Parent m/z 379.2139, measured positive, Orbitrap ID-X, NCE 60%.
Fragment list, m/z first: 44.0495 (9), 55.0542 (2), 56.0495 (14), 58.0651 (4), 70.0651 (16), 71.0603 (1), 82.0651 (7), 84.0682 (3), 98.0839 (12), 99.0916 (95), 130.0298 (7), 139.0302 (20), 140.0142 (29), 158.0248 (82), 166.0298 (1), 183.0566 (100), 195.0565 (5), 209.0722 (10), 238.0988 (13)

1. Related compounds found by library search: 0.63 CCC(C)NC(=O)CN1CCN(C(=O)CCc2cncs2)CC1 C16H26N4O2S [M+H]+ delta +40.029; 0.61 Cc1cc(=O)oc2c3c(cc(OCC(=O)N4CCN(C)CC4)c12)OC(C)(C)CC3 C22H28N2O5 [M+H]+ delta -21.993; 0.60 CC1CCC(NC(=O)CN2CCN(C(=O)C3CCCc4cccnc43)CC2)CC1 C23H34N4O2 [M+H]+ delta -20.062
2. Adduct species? [M+H]+
3. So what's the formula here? C19H27FN4O3
4. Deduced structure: CC1CCC(NC(=O)CN2CCN(C(=O)c3cc(F)c[nH]c3=O)CC2)CC1
